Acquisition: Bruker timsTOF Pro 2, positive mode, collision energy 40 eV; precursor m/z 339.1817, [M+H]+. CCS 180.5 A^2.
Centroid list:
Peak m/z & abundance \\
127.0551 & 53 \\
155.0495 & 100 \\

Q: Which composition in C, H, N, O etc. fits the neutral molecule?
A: C19H22N4O2
Q: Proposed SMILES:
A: c1cc(C(=O)NC(C)(C)c2noc(CN(C)C)n2)c2ccccc2c1
Q: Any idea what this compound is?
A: N-(2-{5-[(dimethylamino)methyl]-1,2,4-oxadiazol-3-yl}propan-2-yl)naphthalene-1-carboxamide
